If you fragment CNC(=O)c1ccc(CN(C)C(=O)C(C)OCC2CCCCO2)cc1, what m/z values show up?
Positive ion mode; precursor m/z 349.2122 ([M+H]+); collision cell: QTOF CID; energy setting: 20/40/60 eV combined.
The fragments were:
349.213, 37 / 251.140, 11 / 205.134, 5 / 179.119, 23 / 148.076, 99 / 143.107, 7 / 120.081, 100 / 118.042, 4 / 99.081, 18 / 91.054, 5 / 81.070, 18 / 79.054, 6
CCS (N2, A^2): 191.1
